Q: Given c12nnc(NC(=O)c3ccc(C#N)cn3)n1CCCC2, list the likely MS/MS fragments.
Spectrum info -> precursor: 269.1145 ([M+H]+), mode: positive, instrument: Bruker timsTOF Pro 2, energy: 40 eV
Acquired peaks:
103.0292:14 C6H3N2+,105.0450:14 C6H5N2+,123.0303:20 C4H3N4O+,124.0377:3 C4H4N4O+,137.0461:6 C5H5N4O+,165.0775:100 C7H9N4O+
